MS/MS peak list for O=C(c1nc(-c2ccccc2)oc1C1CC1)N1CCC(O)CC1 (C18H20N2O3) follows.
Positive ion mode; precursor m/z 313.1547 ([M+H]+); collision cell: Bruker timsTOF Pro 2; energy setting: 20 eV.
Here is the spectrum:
84.0808: 82 [C5H10N+]
184.0763: 105 [C12H10NO+]
212.0714: 999 [C13H10NO2+]
230.0819: 158
241.0964: 30 [C14H13N2O2+]
285.1234: 32 [C16H17N2O3+]
295.1442: 100 [C18H19N2O2+]
313.1547: 814 [C18H21N2O3+]
Ion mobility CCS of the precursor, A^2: 177.1
